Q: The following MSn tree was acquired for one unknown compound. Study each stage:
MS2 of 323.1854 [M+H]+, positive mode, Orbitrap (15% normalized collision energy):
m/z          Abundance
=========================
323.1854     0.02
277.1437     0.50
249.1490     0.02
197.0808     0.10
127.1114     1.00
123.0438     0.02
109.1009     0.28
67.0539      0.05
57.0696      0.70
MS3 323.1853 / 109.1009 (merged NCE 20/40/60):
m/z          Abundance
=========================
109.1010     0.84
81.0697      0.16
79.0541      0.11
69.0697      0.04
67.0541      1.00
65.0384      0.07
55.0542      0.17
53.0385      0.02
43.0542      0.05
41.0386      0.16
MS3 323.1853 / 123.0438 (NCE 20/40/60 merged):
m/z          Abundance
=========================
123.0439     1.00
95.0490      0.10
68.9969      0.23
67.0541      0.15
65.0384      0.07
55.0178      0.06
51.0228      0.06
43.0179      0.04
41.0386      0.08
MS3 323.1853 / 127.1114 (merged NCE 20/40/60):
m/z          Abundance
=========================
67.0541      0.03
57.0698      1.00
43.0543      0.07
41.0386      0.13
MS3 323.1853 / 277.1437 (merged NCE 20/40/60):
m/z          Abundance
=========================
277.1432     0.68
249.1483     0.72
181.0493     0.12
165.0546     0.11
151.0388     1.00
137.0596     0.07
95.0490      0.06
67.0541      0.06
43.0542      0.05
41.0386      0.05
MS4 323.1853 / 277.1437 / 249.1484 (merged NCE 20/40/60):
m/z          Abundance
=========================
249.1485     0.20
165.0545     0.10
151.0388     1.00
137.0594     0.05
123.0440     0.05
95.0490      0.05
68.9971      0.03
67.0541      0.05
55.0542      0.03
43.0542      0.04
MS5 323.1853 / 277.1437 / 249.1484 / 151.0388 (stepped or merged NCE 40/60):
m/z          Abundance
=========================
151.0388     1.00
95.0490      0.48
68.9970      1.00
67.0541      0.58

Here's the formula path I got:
C18H27O5+, minus C10H14O5 gives C8H13+
C18H27O5+, minus C11H20O3 gives C7H7O2+
C18H27O5+, minus C10H12O4 gives C8H15O+
C18H27O5+, minus C2H6O gives C16H21O4+, minus CO gives C15H21O3+, minus C7H14 gives C8H7O3+
{"formula": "C18H26O5", "class": "Organooxygen compounds / Carbonyl compounds", "smiles": "CCCCCCCC(=O)c1c(O)cc(O)cc1CC(=O)OCC", "name": "Cytosporone b"}
